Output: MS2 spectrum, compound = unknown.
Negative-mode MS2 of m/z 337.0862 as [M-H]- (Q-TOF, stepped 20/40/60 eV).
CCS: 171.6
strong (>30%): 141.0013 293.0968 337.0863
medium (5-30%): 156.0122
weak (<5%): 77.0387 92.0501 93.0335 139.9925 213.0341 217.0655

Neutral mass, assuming [M-H]-: 337.0862 + 1.0073 = 338.0935 Da.
Elemental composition C15H18N2O5S (-0.5 ppm, RDBE 8), picked from 96 formulas within 10 ppm.
With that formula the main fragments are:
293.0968 C14H17N2O3S-, loss of carbon dioxide (CO2)
156.0122 C6H6NO2S-, loss of C9H11NO3
141.0013 C6H5O2S-, loss of C9H12N2O3
92.0501 C6H6N-, loss of C9H11NO5S
77.0387 C6H5-, loss of C9H12N2O5S
Assign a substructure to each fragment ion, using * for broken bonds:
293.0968 *c1ccc(S(=O)(=O)NCC(=O)N2CCC3CC3C2)cc1
156.0122 *NS(=O)(=O)c1ccc(*)cc1
141.0013 *c1ccc(S(*)(=O)=O)cc1
77.0387 *c1ccc(*)cc1
Identity: 4-[(2-{3-azabicyclo[4.1.0]heptan-3-yl}-2-oxoethyl)sulfamoyl]benzoic acid, C15H18N2O5S, structure O=C(O)c1ccc(S(=O)(=O)NCC(=O)N2CCC3CC3C2)cc1.
